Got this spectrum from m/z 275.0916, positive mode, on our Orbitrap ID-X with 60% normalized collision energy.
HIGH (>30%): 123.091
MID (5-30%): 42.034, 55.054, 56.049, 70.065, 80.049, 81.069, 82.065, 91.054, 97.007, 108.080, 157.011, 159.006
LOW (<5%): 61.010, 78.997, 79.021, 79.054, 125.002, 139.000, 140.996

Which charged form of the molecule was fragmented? [M+Na]+
What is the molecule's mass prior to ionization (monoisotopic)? 252.1029
Identify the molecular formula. C13H17ClN2O
Which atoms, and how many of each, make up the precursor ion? C13H17ClN2NaO+
What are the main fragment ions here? 123.091 C7H11N2+; 108.080 C7H10N+; 82.065 C5H8N+; 81.069 C6H9+; 80.049 C5H6N+; 56.049 C3H6N+; 55.054 C4H7+; 42.034 C2H4N+
